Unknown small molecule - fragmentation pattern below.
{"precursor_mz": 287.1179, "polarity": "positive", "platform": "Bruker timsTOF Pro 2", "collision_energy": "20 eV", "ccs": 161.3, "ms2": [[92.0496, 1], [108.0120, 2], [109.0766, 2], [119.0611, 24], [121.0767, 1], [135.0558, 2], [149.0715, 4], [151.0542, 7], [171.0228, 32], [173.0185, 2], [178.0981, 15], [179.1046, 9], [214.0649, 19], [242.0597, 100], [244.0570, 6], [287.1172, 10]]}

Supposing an [M+H]+ ion, M works out to 287.1179 - 1.0073 = 286.1106 Da.
Formula: C11H18N4O3S, +2.3 ppm, RDBE 5 (one of 32 candidates at 10 ppm).
Formulas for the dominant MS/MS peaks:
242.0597 C9H12N3O3S+, loss of dimethylamine or ethylamine (C2H7N)
214.0649 C8H12N3O2S+, loss of C3H7NO
178.0981 C9H12N3O+, loss of C2H7NO2S
151.0542 C4H11N2O2S+, loss of C7H8N2O
149.0715 C8H9N2O+, loss of C3H10N2O2S
119.0611 C7H7N2+, loss of C4H12N2O3S
Product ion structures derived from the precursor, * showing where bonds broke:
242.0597 *S(=O)(=O)N(C)CC(=O)Nc1ccc(C)cn1
178.0981 *N(C)CC(=O)Nc1ccc(C)cn1
151.0542 *CN(C)S(=O)(=O)N(C)C
149.0715 *CC(=O)Nc1ccc(C)cn1
Everything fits Cc1ccc(NC(=O)CN(C)S(=O)(=O)N(C)C)nc1, a C11H18N4O3S molecule.
